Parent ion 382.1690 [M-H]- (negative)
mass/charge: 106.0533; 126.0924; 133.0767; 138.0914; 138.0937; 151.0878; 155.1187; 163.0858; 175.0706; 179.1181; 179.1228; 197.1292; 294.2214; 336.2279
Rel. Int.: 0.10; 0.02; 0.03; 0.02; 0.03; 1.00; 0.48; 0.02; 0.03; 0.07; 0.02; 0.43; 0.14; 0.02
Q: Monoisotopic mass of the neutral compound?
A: 383.1758
Q: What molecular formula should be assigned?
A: C20H22FN5O2
Q: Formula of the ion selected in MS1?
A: C20H21FN5O2-
Q: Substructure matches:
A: amide, benzene ring, pyrazole, aryl fluoride
Q: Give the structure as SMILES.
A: Cc1c(C(=O)NCC2CCCOC2c2cn[nH]c2)cnn1-c1ccc(F)cc1
Q: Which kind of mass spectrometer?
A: Bruker timsTOF Pro 2
Q: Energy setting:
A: 40 eV
Q: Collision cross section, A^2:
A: 191.0
